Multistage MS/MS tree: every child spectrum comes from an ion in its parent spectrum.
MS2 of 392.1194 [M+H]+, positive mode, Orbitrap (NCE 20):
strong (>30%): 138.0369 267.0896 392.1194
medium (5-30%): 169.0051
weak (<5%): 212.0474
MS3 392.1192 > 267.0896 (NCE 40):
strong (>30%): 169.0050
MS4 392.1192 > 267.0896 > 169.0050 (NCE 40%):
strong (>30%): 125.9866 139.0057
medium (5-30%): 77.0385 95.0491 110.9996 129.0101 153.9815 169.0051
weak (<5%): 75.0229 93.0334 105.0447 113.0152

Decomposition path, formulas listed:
C19H23ClN3O2S+ -(C6H7NS)-> C13H16ClN2O2+ -(C5H10N2)-> C8H6ClO2+
Q: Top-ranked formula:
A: C19H22ClN3O2S
Q: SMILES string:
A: COc1ccc(Cl)cc1C(=O)N1CCN(Cc2nc(C3CC3)cs2)CC1
